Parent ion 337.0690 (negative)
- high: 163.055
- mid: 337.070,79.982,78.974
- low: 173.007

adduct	[M-H]-
candidate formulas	C15H18N2O3S2 (+1.2 ppm), C12H22ClF3OS2 (+3.0 ppm), C12H11FN6O5 (-3.6 ppm), C10H19ClN6OS2 (+3.7 ppm), C12H17ClF2N4OS (-5.0 ppm); 108 CHNOPSFCl formulas within 10 ppm
formula	C15H18N2O3S2
smiles	NS(=O)(=O)C1CCCN(C(=O)Cc2csc3ccccc23)C1
instrument	Bruker timsTOF Pro 2
collision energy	stepped 20/40/60 eV
ccs	177.0
